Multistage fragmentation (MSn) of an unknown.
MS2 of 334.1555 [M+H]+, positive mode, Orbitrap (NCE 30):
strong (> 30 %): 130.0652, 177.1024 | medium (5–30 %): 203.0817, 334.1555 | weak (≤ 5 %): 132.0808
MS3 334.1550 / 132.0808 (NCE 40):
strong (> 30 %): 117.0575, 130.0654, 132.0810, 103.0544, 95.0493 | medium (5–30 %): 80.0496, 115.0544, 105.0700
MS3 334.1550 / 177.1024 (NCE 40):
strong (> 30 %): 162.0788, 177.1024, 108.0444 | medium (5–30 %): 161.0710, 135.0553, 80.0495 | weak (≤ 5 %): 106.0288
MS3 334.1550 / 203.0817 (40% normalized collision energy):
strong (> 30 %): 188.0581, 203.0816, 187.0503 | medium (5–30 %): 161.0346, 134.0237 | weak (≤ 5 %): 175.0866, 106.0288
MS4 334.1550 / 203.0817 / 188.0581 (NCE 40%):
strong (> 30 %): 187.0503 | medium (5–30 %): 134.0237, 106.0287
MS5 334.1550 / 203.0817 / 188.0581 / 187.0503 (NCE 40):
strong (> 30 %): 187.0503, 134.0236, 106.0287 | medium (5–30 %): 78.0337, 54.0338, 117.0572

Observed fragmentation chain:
C20H20N3O2+, minus C11H10N2O2 gives C9H10N+
C20H20N3O2+, minus C10H7NO gives C10H13N2O+
C20H20N3O2+, minus C9H9N gives C11H11N2O2+, minus CH3 gives C10H8N2O2+, minus H gives C10H7N2O2+
- what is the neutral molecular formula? C20H19N3O2
- Identify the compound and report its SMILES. CC(C)c1nc2cc(NC(=O)Cc3c[nH]c4ccccc34)ccc2o1
